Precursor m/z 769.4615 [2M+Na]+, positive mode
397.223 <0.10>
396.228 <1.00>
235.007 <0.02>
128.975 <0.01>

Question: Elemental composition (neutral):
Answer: C21H31N3O3
Question: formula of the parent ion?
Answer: C42H62N6NaO6+
Question: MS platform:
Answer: Bruker timsTOF Pro 2
Question: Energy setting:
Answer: 40 eV
Question: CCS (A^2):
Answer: 272.7
